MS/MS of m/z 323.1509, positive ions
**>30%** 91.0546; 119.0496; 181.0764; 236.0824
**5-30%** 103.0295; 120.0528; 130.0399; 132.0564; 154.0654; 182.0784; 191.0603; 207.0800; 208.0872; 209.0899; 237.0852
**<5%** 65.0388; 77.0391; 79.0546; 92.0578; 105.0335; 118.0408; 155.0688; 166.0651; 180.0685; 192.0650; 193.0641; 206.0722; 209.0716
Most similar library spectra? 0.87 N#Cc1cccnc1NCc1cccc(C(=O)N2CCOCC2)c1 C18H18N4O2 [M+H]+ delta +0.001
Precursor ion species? [M+H]+
What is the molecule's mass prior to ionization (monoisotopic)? 322.1430
What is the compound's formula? C18H18N4O2
Fragment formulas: 236.0824 C14H10N3O+, 208.0872 C13H10N3+, 181.0764 C12H9N2+, 119.0496 C8H7O+, 91.0546 C7H7+
Key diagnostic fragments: 91.0546 = benzyl/tropylium
In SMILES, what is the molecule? N#Cc1ccc(NCc2cccc(C(=O)N3CCOCC3)c2)nc1
Which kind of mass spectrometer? Bruker timsTOF Pro 2
CE: 40 eV
Collision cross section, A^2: 182.3
